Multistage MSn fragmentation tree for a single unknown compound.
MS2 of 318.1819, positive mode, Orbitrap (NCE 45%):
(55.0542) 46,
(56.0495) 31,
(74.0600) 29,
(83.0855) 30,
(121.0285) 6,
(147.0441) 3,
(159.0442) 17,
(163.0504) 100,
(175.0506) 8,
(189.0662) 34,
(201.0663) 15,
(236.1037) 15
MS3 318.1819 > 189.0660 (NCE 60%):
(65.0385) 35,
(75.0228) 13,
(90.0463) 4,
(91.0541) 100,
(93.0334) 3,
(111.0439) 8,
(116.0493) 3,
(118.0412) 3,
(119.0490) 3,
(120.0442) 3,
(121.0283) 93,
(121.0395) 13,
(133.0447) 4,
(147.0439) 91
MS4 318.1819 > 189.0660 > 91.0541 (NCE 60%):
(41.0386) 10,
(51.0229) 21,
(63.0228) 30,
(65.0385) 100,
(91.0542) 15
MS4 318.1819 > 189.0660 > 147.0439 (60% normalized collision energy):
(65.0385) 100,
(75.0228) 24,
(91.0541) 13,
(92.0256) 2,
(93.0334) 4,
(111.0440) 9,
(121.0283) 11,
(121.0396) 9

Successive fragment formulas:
C17H24N3O3+ -(C7H15NO)-> C10H9N2O2+ -(C3H2N2O2)-> C7H7+
C17H24N3O3+ -(C7H15NO)-> C10H9N2O2+ -(CH2N2)-> C9H7O2+
ADDUCT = [M+H]+
FORMULA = C17H23N3O3
SMILES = OC(CNC1CCCCC1)COc1ccc(-c2nnco2)cc1
NAME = 1-(cyclohexylamino)-3-[4-(1,3,4-oxadiazol-2-yl)phenoxy]propan-2-ol
